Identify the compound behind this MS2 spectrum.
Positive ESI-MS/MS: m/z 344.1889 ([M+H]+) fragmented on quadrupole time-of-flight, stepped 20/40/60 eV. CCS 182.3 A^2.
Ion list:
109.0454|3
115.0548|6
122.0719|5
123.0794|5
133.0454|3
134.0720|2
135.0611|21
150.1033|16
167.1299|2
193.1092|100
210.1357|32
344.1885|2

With [M+H]+ as the ion type, we get M = 344.1889 - 1.0073 = 343.1816.
formula_candidates=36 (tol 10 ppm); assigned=C18H22FN5O; error=+2.3 ppm; rdbe=10
Working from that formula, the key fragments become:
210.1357 C9H16N5O+, loss of C9H7F
193.1092 C9H13N4O+, loss of C9H10FN
135.0611 C9H8F+, loss of C9H15N5O
133.0454 C9H6F+, loss of C9H17N5O
115.0548 C9H7+, loss of C9H16FN5O
This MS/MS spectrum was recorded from Cn1cnnc1C1CCN(C(=O)NC2CCc3c(F)cccc32)CC1, which has the formula C18H22FN5O.
